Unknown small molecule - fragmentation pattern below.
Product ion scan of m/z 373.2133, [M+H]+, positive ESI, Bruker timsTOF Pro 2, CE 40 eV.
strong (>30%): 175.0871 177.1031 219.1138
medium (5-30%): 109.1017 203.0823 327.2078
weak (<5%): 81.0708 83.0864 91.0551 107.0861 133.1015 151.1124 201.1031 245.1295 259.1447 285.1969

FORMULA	C21H28N2O4
SMILES	CC(CC(=O)O)(C(=O)Nc1ccc(N2CCCC2=O)cc1)C1CCCCC1
